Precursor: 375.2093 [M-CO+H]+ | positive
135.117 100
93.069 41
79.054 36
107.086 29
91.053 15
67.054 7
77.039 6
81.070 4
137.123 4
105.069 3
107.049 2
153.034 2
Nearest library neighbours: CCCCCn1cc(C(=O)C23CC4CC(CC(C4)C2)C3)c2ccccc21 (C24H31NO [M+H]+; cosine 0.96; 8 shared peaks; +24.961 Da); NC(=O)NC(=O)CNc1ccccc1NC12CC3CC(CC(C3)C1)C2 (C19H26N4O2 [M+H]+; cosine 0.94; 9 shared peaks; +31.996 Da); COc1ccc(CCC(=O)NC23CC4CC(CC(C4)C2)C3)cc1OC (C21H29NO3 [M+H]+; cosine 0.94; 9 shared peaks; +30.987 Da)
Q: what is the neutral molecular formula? C22H30N2O3S
Key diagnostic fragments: 91.053 = benzyl/tropylium; 77.039 = phenyl
What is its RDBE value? 9
Resolved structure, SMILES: O=C(N1CCN(S(=O)(=O)Cc2ccccc2)CC1)C12CC3CC(CC(C3)C1)C2
Instrument: Bruker timsTOF Pro 2
CE: 60 eV
Collision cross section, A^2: 188.1
